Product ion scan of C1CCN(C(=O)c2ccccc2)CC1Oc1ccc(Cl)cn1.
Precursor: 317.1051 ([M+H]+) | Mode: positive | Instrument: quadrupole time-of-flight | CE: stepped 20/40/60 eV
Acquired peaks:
77.0395;24 C6H5+
105.0344;100 C7H5O+
188.1077;98 C12H14NO+
Ion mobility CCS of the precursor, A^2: 170.8
